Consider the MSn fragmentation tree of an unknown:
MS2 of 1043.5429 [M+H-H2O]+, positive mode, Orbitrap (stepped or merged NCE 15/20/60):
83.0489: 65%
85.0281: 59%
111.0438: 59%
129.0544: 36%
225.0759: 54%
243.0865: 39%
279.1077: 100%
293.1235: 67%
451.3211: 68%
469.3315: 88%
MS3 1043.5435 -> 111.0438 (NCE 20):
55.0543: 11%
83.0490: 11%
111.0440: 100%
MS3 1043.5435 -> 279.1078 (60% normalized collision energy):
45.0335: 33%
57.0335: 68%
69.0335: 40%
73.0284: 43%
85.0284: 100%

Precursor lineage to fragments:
C52H83O21+ -(C46H76O19)-> C6H7O2+
C52H83O21+ -(C41H64O13)-> C11H19O8+
Provide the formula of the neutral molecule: C52H84O22
What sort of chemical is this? Triterpenoids
Report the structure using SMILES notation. CC1OC(OC2C(O)COC(OC3C(C)OC(OC4C(OC(=O)C56CCC(C)(C)CC5C5=CCC7C8(C)CC(O)C(O)C(C)(CO)C8C(O)CC7(C)C5(C)CC6)OCC(O)C4O)C(O)C3O)C2O)C(O)C(O)C1O
